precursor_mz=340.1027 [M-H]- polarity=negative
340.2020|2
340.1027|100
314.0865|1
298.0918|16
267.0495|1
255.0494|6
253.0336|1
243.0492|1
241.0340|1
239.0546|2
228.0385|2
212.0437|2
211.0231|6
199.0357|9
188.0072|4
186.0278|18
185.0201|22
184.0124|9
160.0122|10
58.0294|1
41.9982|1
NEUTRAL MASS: 341.1100
FORMULA: C14H14F3N5O2
FRAGMENTS: 298.0918 C12H11F3N5O-; 186.0278 C7H3F3N3-; 184.0124 C7HF3N3-
GROUPS: amide, pyridine, piperazine, imidazole, trifluoromethyl
SMILES: CC(=O)N1CCN(C(=O)c2cncc3[nH]c(C(F)(F)F)nc23)CC1
INSTRUMENT: Orbitrap ID-X
COLLISION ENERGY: NCE 20/60 merged
